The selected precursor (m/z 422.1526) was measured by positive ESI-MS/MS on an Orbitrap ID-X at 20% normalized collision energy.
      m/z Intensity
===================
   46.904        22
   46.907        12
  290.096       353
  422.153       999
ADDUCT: [M+H]+
FORMULA: C23H23N3O3S
SMILES: CCN1C(=O)COc2ccc(-c3nc(NC(=O)CCc4ccccc4)sc3C)cc21
